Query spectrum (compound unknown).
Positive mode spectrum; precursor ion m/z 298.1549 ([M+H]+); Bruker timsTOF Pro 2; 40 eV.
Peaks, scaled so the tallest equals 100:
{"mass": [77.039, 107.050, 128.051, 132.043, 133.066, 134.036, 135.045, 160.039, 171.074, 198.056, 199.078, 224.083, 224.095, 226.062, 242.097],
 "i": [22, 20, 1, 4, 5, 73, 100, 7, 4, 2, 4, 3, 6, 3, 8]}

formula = C17H19N3O2
smiles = COc1cccc(C(=O)Nc2cc(C#N)cn2C(C)(C)C)c1
